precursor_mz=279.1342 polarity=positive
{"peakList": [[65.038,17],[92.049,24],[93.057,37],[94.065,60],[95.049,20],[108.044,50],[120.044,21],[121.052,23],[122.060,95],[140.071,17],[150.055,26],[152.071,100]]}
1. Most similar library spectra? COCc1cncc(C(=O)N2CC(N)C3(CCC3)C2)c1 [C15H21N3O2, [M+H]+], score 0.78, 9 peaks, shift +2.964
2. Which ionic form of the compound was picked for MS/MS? [M+H]+
3. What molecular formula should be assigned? C14H18N2O4
4. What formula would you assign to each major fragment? 152.071 C8H10NO2+; 122.060 C7H8NO+; 108.044 C6H6NO+; 94.065 C6H8N+; 93.057 C6H7N+
5. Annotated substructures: carboxylic acid, amide, methoxy, pyridine, piperidine
6. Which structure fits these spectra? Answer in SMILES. COCc1cncc(C(=O)N2CCCC(C(=O)O)C2)c1
7. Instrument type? Orbitrap ID-X
8. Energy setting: NCE 60%
